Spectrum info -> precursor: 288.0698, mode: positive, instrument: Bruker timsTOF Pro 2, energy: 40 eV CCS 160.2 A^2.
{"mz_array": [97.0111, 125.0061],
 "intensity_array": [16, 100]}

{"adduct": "[M+H]+", "neutral_mass": "287.0616", "formula": "C15H13NO3S", "precursor_ion": "C15H14NO3S+", "fragments": "125.0061 C6H5OS+, 97.0111 C5H5S+", "rdbe": "10", "groups": "carboxylic acid; amide; benzene ring; thiophene", "smiles": "Cc1cscc1C(=O)N1CC(C(=O)O)c2ccccc21", "name": "1-(4-methylthiophene-3-carbonyl)-2,3-dihydro-1H-indole-3-carboxylic acid"}
